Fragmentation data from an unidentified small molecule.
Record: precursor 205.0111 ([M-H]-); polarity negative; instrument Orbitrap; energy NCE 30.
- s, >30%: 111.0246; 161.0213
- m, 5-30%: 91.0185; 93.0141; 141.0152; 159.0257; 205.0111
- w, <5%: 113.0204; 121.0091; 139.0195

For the [M-H]- case the neutral comes to 205.0111 + 1.0073 = 206.0184 Da.
We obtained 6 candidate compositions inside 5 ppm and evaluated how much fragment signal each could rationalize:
C6H10N2O2S2 0.0 ppm, 3%
C11H4F2O2 +2.1 ppm, 27%
C6H2N6O3 -2.2 ppm, 20%
C8H5F3O3 -3.4 ppm, 89%
Selected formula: C8H5F3O3 (error -3.4 ppm, RDBE 5).
What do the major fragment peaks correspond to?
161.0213 C7H4F3O-, loss of carbon dioxide (CO2)
141.0152 C7H3F2O-, loss of CHFO2
121.0091 C7H2FO-, loss of CH2F2O2
113.0204 C6H3F2-, loss of C2HFO3
111.0246 C6H4FO-, loss of C2F2O2
93.0141 C6H2F-, loss of C2H2F2O3
91.0185 C6H3O-, loss of C2HF3O2
These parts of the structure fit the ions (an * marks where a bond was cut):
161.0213 *c1ccc(OC(F)F)c(F)c1
121.0091 *C(=O)c1ccc(*)c(F)c1
111.0246 *Oc1ccc(*)cc1F
93.0141 *c1ccc(*)c(F)c1
Answer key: 4-(difluoromethoxy)-3-fluorobenzoic acid (C8H5F3O3); SMILES O=C(O)c1ccc(OC(F)F)c(F)c1
